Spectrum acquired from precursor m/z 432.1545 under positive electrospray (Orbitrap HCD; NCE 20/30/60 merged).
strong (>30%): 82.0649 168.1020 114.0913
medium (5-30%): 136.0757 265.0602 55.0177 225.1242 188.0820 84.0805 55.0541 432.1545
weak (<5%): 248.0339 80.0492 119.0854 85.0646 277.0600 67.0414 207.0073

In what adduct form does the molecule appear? [M+H]+
What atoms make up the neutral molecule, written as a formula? C19H22ClN7O3
Resolved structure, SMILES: C=CC(=O)N1CC(COc2nc(Nc3cnn(C)c3)nc3[nH]cc(Cl)c23)C(OC)C1
